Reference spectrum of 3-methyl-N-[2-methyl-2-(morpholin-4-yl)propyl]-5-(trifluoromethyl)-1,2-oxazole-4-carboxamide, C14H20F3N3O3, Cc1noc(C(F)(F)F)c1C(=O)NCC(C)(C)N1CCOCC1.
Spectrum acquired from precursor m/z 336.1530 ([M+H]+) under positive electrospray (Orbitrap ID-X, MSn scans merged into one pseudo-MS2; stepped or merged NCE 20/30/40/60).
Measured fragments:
60.0244[100]
68.9946[18] (CF3+)
82.0287[6] (C4H4NO+)
88.0753[3] (C4H10NO+)
126.0185[16]
128.0142[41]
178.0111[16] (C6H3F3NO2+)
178.0337[7]
221.0523[3]
239.0627[11] (C11H9F2N2O2+)
249.0846[26] (C10H12F3N2O2+)
336.1526[5] (C14H21F3N3O3+)
